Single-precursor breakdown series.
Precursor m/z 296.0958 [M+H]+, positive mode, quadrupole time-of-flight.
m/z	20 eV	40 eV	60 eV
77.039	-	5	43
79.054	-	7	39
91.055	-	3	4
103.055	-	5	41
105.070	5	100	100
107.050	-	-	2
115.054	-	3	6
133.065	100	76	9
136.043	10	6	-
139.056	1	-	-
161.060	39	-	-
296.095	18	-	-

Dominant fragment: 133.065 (C9H9O+) at low energy, 105.070 (C8H9+) at high energy.
Q: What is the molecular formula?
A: C14H17NO4S
Q: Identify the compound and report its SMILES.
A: O=C(C1COc2ccccc2C1)N1CCS(=O)(=O)CC1
